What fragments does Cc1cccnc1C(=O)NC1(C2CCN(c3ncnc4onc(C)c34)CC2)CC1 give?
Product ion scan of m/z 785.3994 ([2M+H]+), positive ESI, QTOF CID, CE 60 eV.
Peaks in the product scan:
LARGE (> 30 %): 393.2040
MEDIUM (5–30 %): 92.0499	120.0453	217.1090	257.1382
SMALL (≤ 5 %): 149.0722	151.0607	176.0952	215.0913	241.1351
